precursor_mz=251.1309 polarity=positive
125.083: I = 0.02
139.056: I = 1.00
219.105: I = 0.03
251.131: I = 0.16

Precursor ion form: [M+H]+
What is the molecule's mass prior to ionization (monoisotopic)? 250.1230
What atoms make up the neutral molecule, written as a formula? C12H15FN4O
Substance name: N-[(3-fluoro-4-methoxyphenyl)methyl]-1,3-dimethyl-1H-1,2,4-triazol-5-amine
Connectivity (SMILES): COc1ccc(CNc2nc(C)nn2C)cc1F
Instrument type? Bruker timsTOF Pro 2
Which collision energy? 20 eV
CCS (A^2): 155.0
